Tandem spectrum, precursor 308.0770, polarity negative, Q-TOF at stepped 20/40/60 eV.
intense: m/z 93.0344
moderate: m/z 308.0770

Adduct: [M-H]-
Candidate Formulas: C15H16FNO3S (+2.5 ppm), C9H18F3NO5S (-4.9 ppm), C15H11N5O3 (-6.2 ppm), C8H17ClN7O2P (-8.8 ppm), C10H20ClF3NO2P (-9.5 ppm); 49 CHNOPSFCl formulas within 10 ppm
Formula: C15H16FNO3S
Fragments: 93.0344 C6H5O-
Groups: sulfonamide; benzene ring; aryl fluoride
Smiles: Cc1ccc(F)cc1S(=O)(=O)NCCOc1ccccc1
